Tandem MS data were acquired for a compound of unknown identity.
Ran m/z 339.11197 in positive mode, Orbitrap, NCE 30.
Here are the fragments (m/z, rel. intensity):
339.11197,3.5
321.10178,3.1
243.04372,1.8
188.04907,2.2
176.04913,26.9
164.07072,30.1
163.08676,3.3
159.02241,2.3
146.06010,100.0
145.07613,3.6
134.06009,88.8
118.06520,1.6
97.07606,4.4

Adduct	[M+H]+
Precursor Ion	C14H19N4O4S+
Formula	C14H18N4O4S
Rdbe	8
Groups	carboxylic acid; sulfonamide; pyridine; pyrazole
Smiles	Cc1cnn(C)c1S(=O)(=O)NCC(Cc1ccccn1)C(=O)O
